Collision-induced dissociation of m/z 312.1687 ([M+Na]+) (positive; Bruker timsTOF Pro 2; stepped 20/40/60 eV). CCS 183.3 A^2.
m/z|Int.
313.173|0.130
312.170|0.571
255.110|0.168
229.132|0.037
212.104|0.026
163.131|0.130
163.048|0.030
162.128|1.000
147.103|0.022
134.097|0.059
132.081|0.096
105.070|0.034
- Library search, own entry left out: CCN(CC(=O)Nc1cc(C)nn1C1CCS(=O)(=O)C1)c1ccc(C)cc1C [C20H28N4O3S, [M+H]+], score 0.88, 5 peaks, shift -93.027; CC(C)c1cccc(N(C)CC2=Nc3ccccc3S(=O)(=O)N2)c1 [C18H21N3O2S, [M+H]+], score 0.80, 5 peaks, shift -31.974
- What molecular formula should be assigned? C16H23N3O2
- Annotated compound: 1-{2-[(2,5-dimethylphenyl)(ethyl)amino]acetyl}-3-(prop-2-en-1-yl)urea
- Can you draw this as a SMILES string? C=CCNC(=O)NC(=O)CN(CC)c1cc(C)ccc1C
